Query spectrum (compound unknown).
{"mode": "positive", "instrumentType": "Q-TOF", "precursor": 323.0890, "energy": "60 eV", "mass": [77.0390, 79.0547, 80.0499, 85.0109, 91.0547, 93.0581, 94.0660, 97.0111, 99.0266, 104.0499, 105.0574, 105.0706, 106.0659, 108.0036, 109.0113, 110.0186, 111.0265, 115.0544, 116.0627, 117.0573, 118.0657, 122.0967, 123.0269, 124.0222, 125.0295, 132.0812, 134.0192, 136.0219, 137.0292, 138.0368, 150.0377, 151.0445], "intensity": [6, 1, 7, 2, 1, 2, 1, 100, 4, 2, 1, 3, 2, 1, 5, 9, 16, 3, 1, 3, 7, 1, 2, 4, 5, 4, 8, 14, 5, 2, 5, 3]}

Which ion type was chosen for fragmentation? [M+H]+. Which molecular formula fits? C15H18N2O2S2. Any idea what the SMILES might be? CC1CN(C(=O)NCc2ccsc2)CC(c2ccsc2)O1.
